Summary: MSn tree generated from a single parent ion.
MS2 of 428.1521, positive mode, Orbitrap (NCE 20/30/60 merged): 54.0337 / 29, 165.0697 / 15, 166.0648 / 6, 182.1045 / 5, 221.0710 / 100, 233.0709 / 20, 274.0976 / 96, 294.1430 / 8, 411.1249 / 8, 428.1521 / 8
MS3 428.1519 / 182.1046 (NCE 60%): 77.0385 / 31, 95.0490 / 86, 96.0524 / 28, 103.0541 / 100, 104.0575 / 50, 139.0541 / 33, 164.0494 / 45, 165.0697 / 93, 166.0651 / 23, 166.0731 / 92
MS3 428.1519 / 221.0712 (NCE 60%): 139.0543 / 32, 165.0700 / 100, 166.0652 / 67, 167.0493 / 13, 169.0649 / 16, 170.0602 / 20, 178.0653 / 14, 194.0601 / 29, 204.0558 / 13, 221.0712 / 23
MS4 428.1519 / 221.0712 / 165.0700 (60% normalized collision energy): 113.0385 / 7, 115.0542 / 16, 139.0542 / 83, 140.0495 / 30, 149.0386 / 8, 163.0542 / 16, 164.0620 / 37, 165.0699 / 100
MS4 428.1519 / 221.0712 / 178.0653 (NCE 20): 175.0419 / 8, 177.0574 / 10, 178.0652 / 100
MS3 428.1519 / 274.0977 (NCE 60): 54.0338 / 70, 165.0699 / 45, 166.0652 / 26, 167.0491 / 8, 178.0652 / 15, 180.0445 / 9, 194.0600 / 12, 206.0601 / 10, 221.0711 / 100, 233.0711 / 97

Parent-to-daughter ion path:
C24H19FN5O2+, minus C10H10FN3O gives C14H9N2O+, minus CN2O gives C13H9+
C24H19FN5O2+, minus C10H10FN3O gives C14H9N2O+, minus CHNO gives C13H8N+
C24H19FN5O2+, minus C7H7FN2O gives C17H12N3O+
{"adduct": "[M+H]+", "formula": "C24H18FN5O2", "smiles": "N#CCCn1cc(C(=O)Nc2ccc(F)c(C(N)=O)c2)c(-c2cccc3ccccc23)n1"}
